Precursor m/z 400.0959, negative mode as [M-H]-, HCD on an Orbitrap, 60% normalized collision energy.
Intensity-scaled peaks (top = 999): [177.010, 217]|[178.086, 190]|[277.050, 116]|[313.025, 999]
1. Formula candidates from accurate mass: C21H20ClNO5 (+0.4 ppm), C13H20N7O4PS (-0.8 ppm), C15H15F4N7S (-3.5 ppm); 91 CHNOPSFCl formulas within 5 ppm
2. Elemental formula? C21H20ClNO5
3. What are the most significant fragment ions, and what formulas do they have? 277.050 C17H9O4-
4. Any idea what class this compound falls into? Flavones
5. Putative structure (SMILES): O=c1cc(-c2ccccc2Cl)oc2c(C3CCN(C)C3CO)c(O)cc(O)c12
6. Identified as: riviciclib
